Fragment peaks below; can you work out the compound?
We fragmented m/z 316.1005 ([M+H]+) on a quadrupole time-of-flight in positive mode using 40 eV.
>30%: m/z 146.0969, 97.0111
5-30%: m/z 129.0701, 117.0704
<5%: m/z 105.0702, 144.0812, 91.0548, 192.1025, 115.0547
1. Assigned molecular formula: C17H17NO3S
2. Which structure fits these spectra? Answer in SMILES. O=C(Cc1ccsc1)N1CCC(C(=O)O)(c2ccccc2)C1
